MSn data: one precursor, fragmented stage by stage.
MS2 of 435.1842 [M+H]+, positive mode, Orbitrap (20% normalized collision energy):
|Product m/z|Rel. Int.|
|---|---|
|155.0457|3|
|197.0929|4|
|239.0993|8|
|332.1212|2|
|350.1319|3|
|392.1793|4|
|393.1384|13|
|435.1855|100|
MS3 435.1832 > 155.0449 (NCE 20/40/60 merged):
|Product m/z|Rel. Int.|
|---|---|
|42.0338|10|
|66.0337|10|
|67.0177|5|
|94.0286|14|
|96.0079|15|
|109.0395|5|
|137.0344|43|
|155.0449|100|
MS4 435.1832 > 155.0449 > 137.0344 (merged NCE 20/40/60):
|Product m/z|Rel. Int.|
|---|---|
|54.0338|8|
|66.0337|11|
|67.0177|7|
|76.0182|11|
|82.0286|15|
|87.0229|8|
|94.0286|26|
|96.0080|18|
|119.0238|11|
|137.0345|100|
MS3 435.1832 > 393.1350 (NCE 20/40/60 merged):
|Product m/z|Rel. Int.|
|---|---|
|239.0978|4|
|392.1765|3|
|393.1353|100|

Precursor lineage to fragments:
C24H24FN4O3+ -(C18H17FN2)-> C6H7N2O3+ -(H2O)-> C6H5N2O2+
Formula: C24H23FN4O3
Smiles: CC1=C(C(=O)OC(C)C)C(c2cn(-c3ccccc3)nc2-c2ccc(F)cc2)NC(=O)N1
